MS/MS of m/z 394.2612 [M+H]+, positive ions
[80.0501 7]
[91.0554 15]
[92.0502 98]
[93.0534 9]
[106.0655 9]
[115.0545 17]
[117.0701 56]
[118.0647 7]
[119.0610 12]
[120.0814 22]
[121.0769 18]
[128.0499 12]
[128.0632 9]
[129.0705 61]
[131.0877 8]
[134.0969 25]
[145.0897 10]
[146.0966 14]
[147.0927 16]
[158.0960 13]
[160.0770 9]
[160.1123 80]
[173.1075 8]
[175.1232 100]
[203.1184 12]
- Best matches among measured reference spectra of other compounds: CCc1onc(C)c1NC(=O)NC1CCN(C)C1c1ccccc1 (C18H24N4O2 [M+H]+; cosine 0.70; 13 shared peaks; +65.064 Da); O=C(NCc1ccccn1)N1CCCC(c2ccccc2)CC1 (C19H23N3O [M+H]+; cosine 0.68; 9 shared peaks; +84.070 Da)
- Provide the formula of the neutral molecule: C23H31N5O
- Main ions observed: 175.1232 C11H15N2+; 160.1123 C11H14N+; 129.0705 C10H9+; 117.0701 C9H9+; 92.0502 C6H6N+
- Which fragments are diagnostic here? 91.0554 = benzyl/tropylium
- Rings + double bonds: 11
- Functional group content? tertiary amine; urea; benzene ring; pyridine; piperidine; pyrrolidine
- SMILES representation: CN1CCC(NC(=O)NC2CCN(Cc3ccncc3)CC2)C1c1ccccc1
- Which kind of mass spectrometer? Bruker timsTOF Pro 2
- Energy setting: 60 eV
- CCS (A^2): 210.7
